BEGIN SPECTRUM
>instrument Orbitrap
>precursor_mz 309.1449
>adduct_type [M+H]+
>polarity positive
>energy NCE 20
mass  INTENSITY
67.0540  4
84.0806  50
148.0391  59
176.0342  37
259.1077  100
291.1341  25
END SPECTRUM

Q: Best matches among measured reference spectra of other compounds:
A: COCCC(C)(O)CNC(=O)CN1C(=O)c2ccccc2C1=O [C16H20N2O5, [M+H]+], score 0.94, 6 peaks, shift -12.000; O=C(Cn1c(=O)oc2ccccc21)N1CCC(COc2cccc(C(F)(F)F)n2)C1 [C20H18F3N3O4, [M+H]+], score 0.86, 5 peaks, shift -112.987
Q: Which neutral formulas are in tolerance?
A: C21H18F2 (-0.1 ppm), C15H26ClFOS (-0.2 ppm), C11H16F4N6 (+1.2 ppm), C15H20N2O5 (+1.3 ppm), C16H24N2S2 (-1.5 ppm); 18 CHNOPSFCl formulas within 5 ppm
Q: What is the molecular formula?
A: C15H20N2O5
Q: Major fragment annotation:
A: 259.1077 C14H15N2O3+, 148.0391 C8H6NO2+, 84.0806 C5H10N+
Q: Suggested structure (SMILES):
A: COCCC(C)(O)CNC(=O)Cn1c(=O)oc2ccccc21
